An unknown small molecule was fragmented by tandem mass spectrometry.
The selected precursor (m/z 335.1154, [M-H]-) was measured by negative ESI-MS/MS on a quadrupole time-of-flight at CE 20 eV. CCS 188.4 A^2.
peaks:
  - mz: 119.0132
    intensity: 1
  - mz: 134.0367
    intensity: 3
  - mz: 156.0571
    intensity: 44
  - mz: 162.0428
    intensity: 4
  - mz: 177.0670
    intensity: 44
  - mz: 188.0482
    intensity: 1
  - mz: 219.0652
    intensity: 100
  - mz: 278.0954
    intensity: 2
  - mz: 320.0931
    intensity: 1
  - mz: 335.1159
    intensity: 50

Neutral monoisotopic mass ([M-H]-): 335.1154 + 1.0073 = 336.1227 Da
Against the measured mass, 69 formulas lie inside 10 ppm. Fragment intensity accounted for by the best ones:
C11H16N10OS -0.7 ppm, 100%
C18H16N4O3 +1.3 ppm, 100%
C15H17FN4O4 -2.1 ppm, 100%
C16H21N2O4P -3.6 ppm, 100%
Tied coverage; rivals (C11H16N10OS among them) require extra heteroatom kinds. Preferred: C18H16N4O3, +1.3 ppm, RDBE 13.
Observed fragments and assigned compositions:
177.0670 C9H9N2O2-, loss of C9H6N2O
162.0428 C8H6N2O2-, loss of C10H9N2O
156.0571 C9H6N3-, loss of C9H9NO3
Final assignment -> 3-({[5-(2,3-dimethoxyphenyl)-1,3,4-oxadiazol-2-yl]amino}methyl)benzonitrile, C18H16N4O3, COc1cccc(-c2nnc(NCc3cccc(C#N)c3)o2)c1OC
